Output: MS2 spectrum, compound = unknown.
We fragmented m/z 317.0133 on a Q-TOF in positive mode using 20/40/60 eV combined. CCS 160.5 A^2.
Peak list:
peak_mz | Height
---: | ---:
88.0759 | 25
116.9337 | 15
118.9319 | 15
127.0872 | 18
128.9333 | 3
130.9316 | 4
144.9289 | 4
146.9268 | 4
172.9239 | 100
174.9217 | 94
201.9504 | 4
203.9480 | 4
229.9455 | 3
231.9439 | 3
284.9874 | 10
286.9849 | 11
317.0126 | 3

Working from [M+H]+: M = 317.0133 - 1.0073 = 316.0060 Da.
Elemental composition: C11H13BrN2O4, +0.5 ppm, RDBE 6.
Going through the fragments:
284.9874 C10H10BrN2O3+, loss of methanol (CH4O)
172.9239 C5H2BrO2+, loss of C6H12N2O2
127.0872 C6H11N2O+, loss of C5H3BrO3
116.9337 C3H2Br+, loss of C8H12N2O4
88.0759 C4H10NO+, loss of C7H4BrNO3
Interpreted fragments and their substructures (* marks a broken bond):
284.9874 *CCN1CN(C(=O)c2occc2Br)CC1=O
172.9239 *C(=O)c1occc1Br
88.0759 *CN(*)CCOC
Note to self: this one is COCCN1CN(C(=O)c2occc2Br)CC1=O, C11H13BrN2O4.
